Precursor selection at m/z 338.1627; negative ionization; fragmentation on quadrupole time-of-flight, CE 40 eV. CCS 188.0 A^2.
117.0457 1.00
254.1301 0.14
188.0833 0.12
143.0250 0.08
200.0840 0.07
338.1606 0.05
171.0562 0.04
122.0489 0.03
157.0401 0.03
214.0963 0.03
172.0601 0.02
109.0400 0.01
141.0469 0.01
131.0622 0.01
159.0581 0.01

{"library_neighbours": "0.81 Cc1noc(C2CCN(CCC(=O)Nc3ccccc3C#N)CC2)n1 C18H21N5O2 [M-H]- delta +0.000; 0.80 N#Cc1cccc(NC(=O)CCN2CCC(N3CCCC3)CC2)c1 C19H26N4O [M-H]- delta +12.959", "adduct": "[M-H]-", "candidate_formulas": "C15H30FNO2S2 (-0.7 ppm), C18H21N5O2 (+1.3 ppm), C18H29NOS2 (+2.7 ppm), C15H31ClNO3P (-8.9 ppm); 33 CHNOPSFCl formulas within 10 ppm", "formula": "C18H21N5O2", "fragments": "254.1301 C15H16N3O-, 188.0833 C10H10N3O-, 171.0562 C10H7N2O-, 143.0250 C8H3N2O-, 117.0457 C7H5N2-", "smiles": "C(#N)c1ccccc1NC(=O)CCN1CCCC(c2nc(C)no2)C1"}
